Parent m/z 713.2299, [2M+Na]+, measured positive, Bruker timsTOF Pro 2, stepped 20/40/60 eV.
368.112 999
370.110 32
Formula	C16H21F2NO3S
